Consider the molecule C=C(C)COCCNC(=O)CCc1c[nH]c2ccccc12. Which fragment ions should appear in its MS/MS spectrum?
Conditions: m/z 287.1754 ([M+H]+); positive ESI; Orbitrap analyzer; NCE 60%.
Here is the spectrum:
strong (>30%): 130.0648 [C9H8N+]
medium (5-30%): 44.0493 [C2H6N+] 86.0597 [C4H8NO+]
weak (<5%): 55.0540 [C4H7+] 168.0806 169.0883 184.1119
